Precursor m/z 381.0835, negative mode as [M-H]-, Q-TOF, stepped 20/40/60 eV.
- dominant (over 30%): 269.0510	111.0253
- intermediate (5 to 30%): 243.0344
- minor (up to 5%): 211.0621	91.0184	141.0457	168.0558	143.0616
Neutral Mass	382.0900
Candidate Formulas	C19H15FN4O2S (+2.1 ppm), C15H21Cl2F5O (+4.7 ppm), C11H14ClF3N8O2 (+7.2 ppm), C10H14F3N8O3P (+7.6 ppm); 176 CHNOPSFCl formulas within 10 ppm
Formula	C19H15FN4O2S
Groups	thioether; benzene ring; pyrazole; pyrimidine; aryl fluoride
Smiles	O=c1[nH]c(SCCOc2ccc(F)cc2)nc2c1cnn2-c1ccccc1
Name	6-{[2-(4-fluorophenoxy)ethyl]sulfanyl}-1-phenyl-1H,4H,5H-pyrazolo[3,4-d]pyrimidin-4-one
